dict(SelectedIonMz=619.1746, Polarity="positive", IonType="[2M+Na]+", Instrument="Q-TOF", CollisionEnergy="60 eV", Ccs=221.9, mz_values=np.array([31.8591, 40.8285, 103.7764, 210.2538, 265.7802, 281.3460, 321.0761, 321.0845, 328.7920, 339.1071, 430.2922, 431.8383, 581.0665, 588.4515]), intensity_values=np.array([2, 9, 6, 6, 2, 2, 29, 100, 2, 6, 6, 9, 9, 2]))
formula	C14H13F3N2O2
